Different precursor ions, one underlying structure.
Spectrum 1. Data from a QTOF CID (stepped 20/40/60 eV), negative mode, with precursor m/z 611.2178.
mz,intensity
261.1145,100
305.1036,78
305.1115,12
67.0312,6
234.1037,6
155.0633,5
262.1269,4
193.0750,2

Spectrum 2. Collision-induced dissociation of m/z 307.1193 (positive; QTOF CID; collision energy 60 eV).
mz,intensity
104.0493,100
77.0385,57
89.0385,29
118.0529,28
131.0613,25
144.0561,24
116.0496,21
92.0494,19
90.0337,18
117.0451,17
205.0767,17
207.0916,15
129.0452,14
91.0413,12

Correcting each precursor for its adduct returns 306.1125 from 611.2178 as [2M-H]-; 306.1120 from 307.1193 as [M+H]+.
FORMULA	C17H14N4O2
FRAGMENTS	from the [2M-H]- precursor, 305.1036 C17H13N4O2-, 261.1145 C16H13N4-, 155.0633 C10H7N2-, 67.0312 C3H3N2-
SMILES	c1(C=Cc2ccnn2C)nc(-c2ccccc2)ncc1C(=O)O
